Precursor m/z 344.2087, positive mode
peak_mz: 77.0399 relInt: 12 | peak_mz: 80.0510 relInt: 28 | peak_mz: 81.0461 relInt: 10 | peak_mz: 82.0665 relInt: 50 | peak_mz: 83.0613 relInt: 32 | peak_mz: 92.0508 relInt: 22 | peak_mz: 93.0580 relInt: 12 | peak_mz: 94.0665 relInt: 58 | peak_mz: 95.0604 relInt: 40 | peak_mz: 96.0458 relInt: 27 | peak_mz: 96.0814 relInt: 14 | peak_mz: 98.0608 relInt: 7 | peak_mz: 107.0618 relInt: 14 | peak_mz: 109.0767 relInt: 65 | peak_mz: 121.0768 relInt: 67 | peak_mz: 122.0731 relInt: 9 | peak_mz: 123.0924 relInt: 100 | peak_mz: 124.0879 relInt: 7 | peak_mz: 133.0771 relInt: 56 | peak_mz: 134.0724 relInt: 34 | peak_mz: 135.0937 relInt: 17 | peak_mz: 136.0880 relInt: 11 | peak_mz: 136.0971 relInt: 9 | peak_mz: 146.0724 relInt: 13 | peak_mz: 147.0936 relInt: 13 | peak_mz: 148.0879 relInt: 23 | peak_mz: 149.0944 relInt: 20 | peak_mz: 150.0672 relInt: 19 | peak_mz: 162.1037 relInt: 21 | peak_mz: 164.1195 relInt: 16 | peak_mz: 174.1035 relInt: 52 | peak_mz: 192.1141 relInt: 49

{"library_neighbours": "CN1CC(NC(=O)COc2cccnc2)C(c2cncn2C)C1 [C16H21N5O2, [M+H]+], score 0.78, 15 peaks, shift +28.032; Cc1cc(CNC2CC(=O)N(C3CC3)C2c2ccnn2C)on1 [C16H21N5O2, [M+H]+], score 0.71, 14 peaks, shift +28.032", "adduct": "[M+H]+", "formula": "C18H25N5O2", "fragments": "123.0924 C7H11N2+; 121.0768 C7H9N2+; 109.0767 C6H9N2+", "groups": "amide; tertiary amine; pyridine; pyrrolidine; imidazole", "smiles": "CN1CC(NC(=O)CCCOc2cccnc2)C(c2cncn2C)C1", "instrument": "Bruker timsTOF Pro 2", "collision_energy": "60 eV", "ccs": "177.1"}
